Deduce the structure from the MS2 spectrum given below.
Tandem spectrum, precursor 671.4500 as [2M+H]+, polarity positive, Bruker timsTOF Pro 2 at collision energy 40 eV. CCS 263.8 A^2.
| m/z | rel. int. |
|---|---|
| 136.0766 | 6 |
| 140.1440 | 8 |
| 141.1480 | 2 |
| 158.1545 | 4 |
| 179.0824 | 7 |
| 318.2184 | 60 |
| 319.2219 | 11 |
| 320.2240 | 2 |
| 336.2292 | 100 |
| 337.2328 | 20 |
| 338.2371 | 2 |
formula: C18H29N3O3
smiles: COc1cnccc1C(C)NC(=O)N(C)CC1(O)CCCCCC1
name: 1-[(1-hydroxycycloheptyl)methyl]-3-[1-(3-methoxypyridin-4-yl)ethyl]-1-methylurea
